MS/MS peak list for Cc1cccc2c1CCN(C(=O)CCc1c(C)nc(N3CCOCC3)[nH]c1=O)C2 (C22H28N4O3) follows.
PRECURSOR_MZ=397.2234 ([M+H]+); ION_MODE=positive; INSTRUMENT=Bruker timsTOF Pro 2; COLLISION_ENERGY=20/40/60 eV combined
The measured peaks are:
-----
96.0447 <7> "C5H6NO+"
148.1125 <16> "C10H14N+"
164.0824 <3> "C8H10N3O+"
178.0976 <2> "C9H12N3O+"
208.1090 <100> "C10H14N3O2+"
222.1242 <3> "C11H16N3O2+"
250.1193 <68> "C12H16N3O3+"
397.2247 <7> "C22H29N4O3+"
-----
